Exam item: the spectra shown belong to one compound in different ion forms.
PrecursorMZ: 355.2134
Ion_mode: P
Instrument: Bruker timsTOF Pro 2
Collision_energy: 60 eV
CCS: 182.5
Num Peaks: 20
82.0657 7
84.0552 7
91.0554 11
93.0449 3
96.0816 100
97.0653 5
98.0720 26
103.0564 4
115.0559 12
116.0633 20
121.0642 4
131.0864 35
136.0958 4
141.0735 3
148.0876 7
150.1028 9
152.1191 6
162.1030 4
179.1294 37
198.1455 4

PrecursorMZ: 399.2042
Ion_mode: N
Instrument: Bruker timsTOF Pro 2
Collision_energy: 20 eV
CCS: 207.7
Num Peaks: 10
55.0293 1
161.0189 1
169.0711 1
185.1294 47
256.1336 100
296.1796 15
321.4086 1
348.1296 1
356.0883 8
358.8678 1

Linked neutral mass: 354.2061 from 355.2134 as [M+H]+, 354.2060 from 399.2042 as [M+HCOO]-
Which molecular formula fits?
C20H26N4O2
Write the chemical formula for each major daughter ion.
from the [M+HCOO]- precursor, 256.1336 C16H18NO2-
Best-matching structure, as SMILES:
Cn1cnnc1CC1(O)CCCN(C(=O)Cc2cccc(C3CC3)c2)C1
State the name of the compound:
2-(3-cyclopropylphenyl)-1-{3-hydroxy-3-[(4-methyl-4H-1,2,4-triazol-3-yl)methyl]piperidin-1-yl}ethan-1-one
